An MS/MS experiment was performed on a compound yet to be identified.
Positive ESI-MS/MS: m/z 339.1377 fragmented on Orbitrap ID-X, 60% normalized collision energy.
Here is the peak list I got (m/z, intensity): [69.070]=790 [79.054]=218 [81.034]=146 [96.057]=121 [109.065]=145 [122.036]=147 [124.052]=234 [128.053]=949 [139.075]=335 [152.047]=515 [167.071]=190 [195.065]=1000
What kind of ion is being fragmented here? [M+H]+
neutral_monoisotopic_mass: 338.1300
Which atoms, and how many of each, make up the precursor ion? C16H23N2O4S+
Which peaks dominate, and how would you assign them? 195.065 C10H11O4+, 128.053 C6H10NS+, 69.070 C5H9+
Which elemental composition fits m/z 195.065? C10H11O4+
Seeing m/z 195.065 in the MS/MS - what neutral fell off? C6H12N2S
Elemental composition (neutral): C16H22N2O4S
Ring/double-bond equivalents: 7
Anyone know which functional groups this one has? amide; methoxy; benzene ring; piperidine
Tentative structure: COc1cc(C(=O)NC(=S)N2CCCCC2)cc(OC)c1OC
